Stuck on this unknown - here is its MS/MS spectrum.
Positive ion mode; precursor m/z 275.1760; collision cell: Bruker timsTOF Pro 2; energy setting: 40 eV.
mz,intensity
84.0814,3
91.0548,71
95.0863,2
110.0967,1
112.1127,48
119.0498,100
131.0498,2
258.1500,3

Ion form [M+H]+; neutral M computed as 275.1760 - 1.0073 = 274.1687.
With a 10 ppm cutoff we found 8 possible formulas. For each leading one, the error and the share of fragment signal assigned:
C9H22N8S -0.3 ppm, 55%
C16H22N2O2 +2.2 ppm, 100%
C11H23ClN6 +5.3 ppm, 24%
C9H19FN8O +7.8 ppm, 55%
Most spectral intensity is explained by C16H22N2O2; it sits at +2.2 ppm with RDBE 7.
Main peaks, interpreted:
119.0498 C8H7O+, loss of C8H16N2O
112.1127 C7H14N+, loss of C9H9NO2
91.0548 C7H7+, loss of C9H16N2O2; benzyl/tropylium
84.0814 C5H10N+, loss of C11H13NO2; tetrahydropyridinium (piperidine type)
Which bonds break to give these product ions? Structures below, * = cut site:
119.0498 *C1COc2ccccc21
With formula C16H22N2O2, the structure that explains the spectrum is CC(N)C1CCCN(C(=O)C2COc3ccccc32)C1.
